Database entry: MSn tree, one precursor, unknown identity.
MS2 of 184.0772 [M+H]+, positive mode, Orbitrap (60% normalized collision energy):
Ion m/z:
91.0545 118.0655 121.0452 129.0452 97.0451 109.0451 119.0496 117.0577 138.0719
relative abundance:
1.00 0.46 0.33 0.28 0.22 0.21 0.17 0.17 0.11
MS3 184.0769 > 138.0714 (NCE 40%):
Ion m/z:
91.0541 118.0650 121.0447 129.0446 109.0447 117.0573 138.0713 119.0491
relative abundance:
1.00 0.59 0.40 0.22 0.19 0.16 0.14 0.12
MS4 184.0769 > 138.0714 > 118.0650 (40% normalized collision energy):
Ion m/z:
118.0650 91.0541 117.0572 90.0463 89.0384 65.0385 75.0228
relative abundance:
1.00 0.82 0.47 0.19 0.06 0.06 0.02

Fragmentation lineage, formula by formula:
C9H11FNO2+ -(CH2O2)-> C8H9FN+ -(FH)-> C8H8N+
{"formula": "C9H10FNO2", "name": "p-FLUOROPHENYLALANINE", "smiles": "NC(Cc1ccc(F)cc1)C(=O)O"}
